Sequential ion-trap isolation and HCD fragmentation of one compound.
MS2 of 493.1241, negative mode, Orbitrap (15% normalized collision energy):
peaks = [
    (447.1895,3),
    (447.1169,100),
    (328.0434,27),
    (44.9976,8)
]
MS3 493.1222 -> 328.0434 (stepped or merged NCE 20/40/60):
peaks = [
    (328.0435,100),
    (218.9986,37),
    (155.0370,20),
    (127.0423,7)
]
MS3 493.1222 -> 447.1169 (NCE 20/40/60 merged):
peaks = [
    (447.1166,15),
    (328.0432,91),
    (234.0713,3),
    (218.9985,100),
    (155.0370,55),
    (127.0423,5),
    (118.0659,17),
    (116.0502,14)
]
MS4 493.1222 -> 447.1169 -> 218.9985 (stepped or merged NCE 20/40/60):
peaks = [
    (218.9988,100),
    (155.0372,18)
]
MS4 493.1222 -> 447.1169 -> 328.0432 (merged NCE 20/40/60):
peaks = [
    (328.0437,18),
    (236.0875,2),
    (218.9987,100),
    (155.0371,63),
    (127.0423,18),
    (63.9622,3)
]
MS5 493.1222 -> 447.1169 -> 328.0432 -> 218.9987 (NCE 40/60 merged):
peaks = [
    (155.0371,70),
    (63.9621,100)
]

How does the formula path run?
C26H22FN2O5S- -(CH2O2)-> C25H20FN2O3S- -(C15H15FN)-> C10H5NO3S-
Adduct: [M+HCOO]-
Formula: C25H21FN2O3S
Smiles: O=C(CS(=O)(=O)c1cn(Cc2ccc(F)cc2)c2ccccc12)N1CCc2ccccc21
